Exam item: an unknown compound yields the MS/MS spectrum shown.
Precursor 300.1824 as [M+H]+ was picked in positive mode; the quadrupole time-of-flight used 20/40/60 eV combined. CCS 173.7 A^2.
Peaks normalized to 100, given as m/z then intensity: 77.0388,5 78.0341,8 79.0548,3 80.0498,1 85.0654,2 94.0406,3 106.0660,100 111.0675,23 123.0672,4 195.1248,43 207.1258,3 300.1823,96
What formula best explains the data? C16H21N5O. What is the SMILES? c1cncc(CCNc2nccc(NC3CCCOC3)n2)c1.
